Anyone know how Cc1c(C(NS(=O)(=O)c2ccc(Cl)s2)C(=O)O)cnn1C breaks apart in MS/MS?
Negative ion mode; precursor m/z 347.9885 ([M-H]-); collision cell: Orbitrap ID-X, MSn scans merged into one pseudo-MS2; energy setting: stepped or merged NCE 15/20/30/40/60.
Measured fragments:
49.008 7
77.965 6
80.980 75
116.957 100
159.953 14
180.919 60
195.930 6
347.988 2
